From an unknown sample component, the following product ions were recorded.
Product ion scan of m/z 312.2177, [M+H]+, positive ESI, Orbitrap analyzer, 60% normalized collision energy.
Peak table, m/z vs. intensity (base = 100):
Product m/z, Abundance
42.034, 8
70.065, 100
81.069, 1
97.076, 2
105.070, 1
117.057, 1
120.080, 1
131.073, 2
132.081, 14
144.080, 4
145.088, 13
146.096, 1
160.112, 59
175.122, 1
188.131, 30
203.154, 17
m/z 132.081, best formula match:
C9H10N+
Which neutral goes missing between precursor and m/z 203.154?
C5H7N3
Elemental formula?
C18H25N5
2D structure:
Cc1cccc(N2CCN(Cc3nnc4n3CCC4)CC2)c1C
